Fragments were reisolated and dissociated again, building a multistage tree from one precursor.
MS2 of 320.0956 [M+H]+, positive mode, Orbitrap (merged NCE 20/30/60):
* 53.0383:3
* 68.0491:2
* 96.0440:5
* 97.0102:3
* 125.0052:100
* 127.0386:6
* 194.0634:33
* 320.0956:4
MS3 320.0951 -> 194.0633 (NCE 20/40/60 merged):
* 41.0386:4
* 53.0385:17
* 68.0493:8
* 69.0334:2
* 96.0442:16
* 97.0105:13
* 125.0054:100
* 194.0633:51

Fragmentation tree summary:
C16H18NO4S+ -(C6H6O3)-> C10H12NOS+
From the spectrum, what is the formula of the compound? C16H17NO4S. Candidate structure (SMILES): Cc1cc(OC2CCN(C(=O)c3ccc(C)s3)C2)cc(=O)o1.
